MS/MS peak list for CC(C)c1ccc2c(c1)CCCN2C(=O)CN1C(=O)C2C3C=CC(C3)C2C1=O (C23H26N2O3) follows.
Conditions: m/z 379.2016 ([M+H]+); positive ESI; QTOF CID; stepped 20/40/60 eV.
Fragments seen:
79.0547 (30)[C6H7+]  82.0293 (35)[C4H4NO+]  110.0241 (405)[C5H4NO2+]  132.0815 (34)[C9H10N+]  134.0970 (27)[C9H12N+]  146.0970 (33)[C10H12N+]  148.1128 (100)[C10H14N+]  160.1129 (401)[C11H14N+]  175.1364 (293)[C12H17N+]  176.0715 (172)[C10H10NO2+]  176.1441 (333)[C12H18N+]  188.1443 (56)[C13H18N+]  204.0667 (91)[C11H10NO3+]  271.1089 (56)[C15H15N2O3+]  313.1562 (1000)[C18H21N2O3+]  379.2023 (532)[C23H27N2O3+]
Ion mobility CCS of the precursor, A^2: 193.6
